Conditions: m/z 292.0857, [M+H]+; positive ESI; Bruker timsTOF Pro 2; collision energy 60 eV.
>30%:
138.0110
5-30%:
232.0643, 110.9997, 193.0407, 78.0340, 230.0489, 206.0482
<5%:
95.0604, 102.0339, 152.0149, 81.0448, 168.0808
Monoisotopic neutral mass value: 291.0775. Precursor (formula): C14H15ClN3O2+. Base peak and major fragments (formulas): 232.0643 C12H11ClN3+, 230.0489 C12H9ClN3+, 110.9997 C6H4Cl+. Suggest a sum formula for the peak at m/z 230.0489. C12H9ClN3+. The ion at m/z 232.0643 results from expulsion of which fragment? C2H4O2. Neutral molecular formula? C14H14ClN3O2. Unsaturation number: 9. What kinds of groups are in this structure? ester, methoxy, benzene ring, aryl chloride. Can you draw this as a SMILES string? COC(=O)C1CCc2nnc(-c3cccc(Cl)c3)n2C1.
